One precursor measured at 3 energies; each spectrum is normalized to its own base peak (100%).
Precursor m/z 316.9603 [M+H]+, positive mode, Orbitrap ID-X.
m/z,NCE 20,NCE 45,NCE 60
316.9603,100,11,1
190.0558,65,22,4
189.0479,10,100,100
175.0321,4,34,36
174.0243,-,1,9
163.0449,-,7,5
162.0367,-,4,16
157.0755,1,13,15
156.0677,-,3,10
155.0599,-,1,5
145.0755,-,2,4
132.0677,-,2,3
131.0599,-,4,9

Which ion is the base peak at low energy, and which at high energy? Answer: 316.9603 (C10H10IN2S+) and 189.0479 (C10H9N2S+), respectively.
Top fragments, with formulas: 190.0558 C10H10N2S+, 189.0479 C10H9N2S+, 175.0321 C9H7N2S+
Best-fit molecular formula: C10H9IN2S
Which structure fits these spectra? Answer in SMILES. Ic1c(C)sc(C)c1-c1ccncn1
